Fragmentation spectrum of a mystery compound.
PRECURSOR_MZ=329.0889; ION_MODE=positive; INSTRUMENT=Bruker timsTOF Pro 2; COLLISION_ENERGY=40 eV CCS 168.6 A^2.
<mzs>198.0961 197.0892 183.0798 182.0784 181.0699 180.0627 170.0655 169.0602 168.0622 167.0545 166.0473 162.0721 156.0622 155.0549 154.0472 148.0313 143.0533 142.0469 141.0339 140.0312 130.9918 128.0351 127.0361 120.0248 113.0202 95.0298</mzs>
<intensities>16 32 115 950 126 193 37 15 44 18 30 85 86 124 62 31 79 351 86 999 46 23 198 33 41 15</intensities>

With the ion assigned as [M+H]+, the free molecule has mass 329.0889 - 1.0073 = 328.0816.
Taking C13H14F2N4O2S from the 81 candidates at 10 ppm (+3.3 ppm error, RDBE 8).
Which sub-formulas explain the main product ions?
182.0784 C10H10F2N+, loss of C3H5N3O2S
180.0627 C10H8F2N+, loss of C3H7N3O2S
156.0622 C8H8F2N+, loss of C5H7N3O2S
154.0472 C8H6F2N+, loss of C5H9N3O2S
142.0469 C7H6F2N+, loss of C6H9N3O2S
140.0312 C7H4F2N+, loss of C6H11N3O2S
127.0361 C7H5F2+, loss of C6H10N4O2S
Cleavage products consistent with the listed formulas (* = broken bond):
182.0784 *C1CCN(c2ccc(F)cc2F)C1
180.0627 *C1CCN(c2ccc(F)cc2F)C1
The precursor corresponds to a C13H14F2N4O2S species with structure O=S(=O)(NC1CCN(c2ccc(F)cc2F)C1)c1cn[nH]c1.
